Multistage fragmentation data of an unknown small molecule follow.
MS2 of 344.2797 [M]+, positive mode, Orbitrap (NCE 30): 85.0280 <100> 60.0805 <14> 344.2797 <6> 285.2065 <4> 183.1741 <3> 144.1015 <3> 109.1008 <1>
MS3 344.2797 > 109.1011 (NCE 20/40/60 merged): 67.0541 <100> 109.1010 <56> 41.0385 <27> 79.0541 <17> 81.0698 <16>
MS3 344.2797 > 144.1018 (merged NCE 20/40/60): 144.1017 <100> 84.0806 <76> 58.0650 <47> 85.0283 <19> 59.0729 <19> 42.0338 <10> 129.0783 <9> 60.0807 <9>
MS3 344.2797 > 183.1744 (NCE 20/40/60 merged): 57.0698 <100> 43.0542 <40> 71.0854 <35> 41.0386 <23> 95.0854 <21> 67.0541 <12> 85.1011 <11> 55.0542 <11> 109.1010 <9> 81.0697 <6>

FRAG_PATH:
C19H38NO4+ -(C11H25NO4)-> C8H13+
C19H38NO4+ -(C12H24O2)-> C7H14NO2+
C19H38NO4+ -(C7H15NO3)-> C12H23O+
Candidate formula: C19H38NO4+
To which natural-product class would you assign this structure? Fatty acids / Fatty esters / Fatty acyl carnitines
Tentative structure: CCCCCCCCCCCC(=O)OC(CC(=O)O)C[N+](C)(C)C
Name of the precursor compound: Lauroylcarnitine
